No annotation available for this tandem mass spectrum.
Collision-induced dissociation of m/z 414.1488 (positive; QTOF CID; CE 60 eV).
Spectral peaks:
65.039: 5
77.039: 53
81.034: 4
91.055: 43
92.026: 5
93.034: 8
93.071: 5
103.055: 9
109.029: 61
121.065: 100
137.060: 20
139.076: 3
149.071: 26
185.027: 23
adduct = [M+H]+
neutral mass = 413.1409
precursor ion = C21H24N3O4S+
diagnostic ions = 77.039 = phenyl
formula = C21H23N3O4S
groups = sulfonamide; benzene ring; piperidine
smiles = n1c(-c2ccccc2)noc1C1CCCCN1S(=O)(=O)c1ccc(OCC)cc1
